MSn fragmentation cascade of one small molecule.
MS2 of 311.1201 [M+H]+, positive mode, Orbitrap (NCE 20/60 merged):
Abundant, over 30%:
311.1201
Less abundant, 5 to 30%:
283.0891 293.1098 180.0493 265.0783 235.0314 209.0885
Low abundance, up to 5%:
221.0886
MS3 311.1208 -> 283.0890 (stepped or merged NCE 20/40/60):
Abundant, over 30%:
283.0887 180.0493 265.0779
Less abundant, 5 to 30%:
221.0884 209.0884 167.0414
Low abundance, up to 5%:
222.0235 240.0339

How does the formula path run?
C15H17F2N2O3+ -(C2H4)-> C13H13F2N2O3+
1. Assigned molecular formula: C15H16F2N2O3
2. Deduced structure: c12c(F)c(NCCC)c(F)cc1c(=O)c(C(=O)O)cn2CC
